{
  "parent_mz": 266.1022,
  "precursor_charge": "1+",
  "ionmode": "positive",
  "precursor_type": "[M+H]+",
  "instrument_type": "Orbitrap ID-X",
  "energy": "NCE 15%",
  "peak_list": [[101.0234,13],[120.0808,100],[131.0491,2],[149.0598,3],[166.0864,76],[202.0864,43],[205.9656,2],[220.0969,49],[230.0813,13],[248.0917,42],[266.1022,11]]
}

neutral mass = 265.0950
fragments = 248.0917 C13H14NO4+, 230.0813 C13H12NO3+, 220.0969 C12H14NO3+, 202.0864 C12H12NO2+, 166.0864 C9H12NO2+, 149.0598 C9H9O2+, 120.0808 C8H10N+, 101.0234 C4H5O3+
diagnostic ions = 120.0808 = phenylalanine immonium
formula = C13H15NO5
rdbe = 7
class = Amino acids, peptides, and analogues
smiles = O=C(O)CCC(=O)NC(Cc1ccccc1)C(=O)O
name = Succinic acid L-phenylalanine
